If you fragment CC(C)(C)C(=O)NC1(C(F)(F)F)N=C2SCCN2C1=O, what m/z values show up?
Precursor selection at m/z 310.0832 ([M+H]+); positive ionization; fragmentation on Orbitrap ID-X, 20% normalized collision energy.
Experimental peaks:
57.070:22 129.012:17 183.020:9 226.025:11 266.093:3 310.083:100
